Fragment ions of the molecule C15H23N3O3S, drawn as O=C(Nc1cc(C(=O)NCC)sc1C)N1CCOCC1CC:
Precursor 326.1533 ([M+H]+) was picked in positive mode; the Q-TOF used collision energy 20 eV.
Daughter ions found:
211.0541=1.00(C9H11N2O2S+) 116.1077=0.91(C6H14NO+) 326.1534=0.84(C15H24N3O3S+) 142.0868=0.43(C7H12NO2+) 88.0396=0.16(C3H6NO2+) 255.1160=0.13(C12H19N2O2S+) 72.0448=0.08(C3H6NO+) 281.0952=0.08(C13H17N2O3S+)
100.0399=0.07(C4H6NO2+) 70.0290=0.07(C3H4NO+) 213.0516=0.06 165.9964=0.06(C7H4NO2S+)
